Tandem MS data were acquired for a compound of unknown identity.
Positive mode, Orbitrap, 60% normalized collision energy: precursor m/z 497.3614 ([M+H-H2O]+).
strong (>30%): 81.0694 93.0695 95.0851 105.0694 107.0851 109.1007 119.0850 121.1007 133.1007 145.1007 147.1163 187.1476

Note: [M+H-H2O]+ assumed; M = 497.3614 + 17.0033 = 514.3647 Da.
There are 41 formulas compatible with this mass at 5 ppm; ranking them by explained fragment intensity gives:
C32H50O5 -2.2 ppm, 100%
C30H49F3O3 +2.5 ppm, 100%
C28H46N6O3 +3.0 ppm, 100%
C29H51FO6 -4.4 ppm, 100%
Tie-break: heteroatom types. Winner C32H50O5 (-2.2 ppm, RDBE 8); runner-up C30H49F3O3 needs more element kinds.
Main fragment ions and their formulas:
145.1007 C11H13+, loss of C21H36O4
133.1007 C10H13+, loss of C22H36O4
121.1007 C9H13+, loss of C23H36O4
119.0850 C9H11+, loss of C23H38O4
109.1007 C8H13+, loss of C24H36O4
107.0851 C8H11+, loss of C24H38O4
95.0851 C7H11+, loss of C25H38O4
Cleavage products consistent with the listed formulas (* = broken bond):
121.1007 *C1C(C)C(C)CCC1(*)C
Producer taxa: Boswellia sacra
Result: 3-O-acetyl-11-hydroxy-beta-boswellic acid | C32H50O5 | C1CC2(C)C(=CC(O)C3C4(C)CCC(OC(C)=O)C(C)(C(=O)O)C4CCC32C)C2C(C)C(C)CCC12C
